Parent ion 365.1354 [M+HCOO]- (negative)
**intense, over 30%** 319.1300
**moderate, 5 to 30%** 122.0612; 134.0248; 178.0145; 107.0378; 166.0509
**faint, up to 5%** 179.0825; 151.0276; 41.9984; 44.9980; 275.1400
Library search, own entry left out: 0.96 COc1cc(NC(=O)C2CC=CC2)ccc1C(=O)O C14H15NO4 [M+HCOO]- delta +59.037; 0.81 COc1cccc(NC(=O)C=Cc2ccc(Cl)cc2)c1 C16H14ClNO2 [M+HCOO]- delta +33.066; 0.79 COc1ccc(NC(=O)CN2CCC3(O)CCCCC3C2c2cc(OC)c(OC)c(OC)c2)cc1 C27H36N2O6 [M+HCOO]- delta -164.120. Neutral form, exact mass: 320.1372. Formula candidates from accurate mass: C16H20N2O5 (-0.1 ppm), C10H21N6O4P (+3.1 ppm), C9H17FN8O4 (+4.7 ppm); 23 CHNOPSFCl formulas within 5 ppm. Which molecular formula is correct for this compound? C16H20N2O5. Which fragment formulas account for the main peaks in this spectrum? 319.1300 C16H19N2O5-, 178.0145 C8H4NO4-, 166.0509 C8H8NO3-, 134.0248 C7H4NO2-, 122.0612 C7H8NO-, 107.0378 C6H5NO-. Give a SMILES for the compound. COc1cc(NC(=O)CN2CCCCCC2=O)ccc1C(=O)O. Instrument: Orbitrap ID-X. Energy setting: merged NCE 15/20/60.
